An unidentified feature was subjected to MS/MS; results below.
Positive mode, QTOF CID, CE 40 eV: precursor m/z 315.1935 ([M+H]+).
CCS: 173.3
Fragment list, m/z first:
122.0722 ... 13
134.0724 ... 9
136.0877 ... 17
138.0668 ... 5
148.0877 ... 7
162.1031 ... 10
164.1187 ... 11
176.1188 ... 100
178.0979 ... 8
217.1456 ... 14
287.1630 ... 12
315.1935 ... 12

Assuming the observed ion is [M+H]+, M is 315.1935 - 1.0073 = 314.1862 Da.
Of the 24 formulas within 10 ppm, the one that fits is C16H22N6O (+2.3 ppm, RDBE 9).
Fragments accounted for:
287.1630 C14H19N6O+, loss of ethylene (C2H4)
176.1188 C10H14N3+, loss of C6H9N3O
164.1187 C9H14N3+, loss of C7H9N3O
136.0877 C7H10N3+, loss of C9H13N3O
122.0722 C6H8N3+, loss of C10H15N3O
Substructures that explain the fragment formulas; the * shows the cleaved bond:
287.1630 *Oc1cc(N2CCCC(c3nncn3C3CC3)C2)ncn1
176.1188 *CCCC(C*)c1nncn1C1CC1
122.0722 *C(*)c1nncn1C1CC1
Confirmed: CCOc1cc(N2CCCC(c3nncn3C3CC3)C2)ncn1 (C16H22N6O).
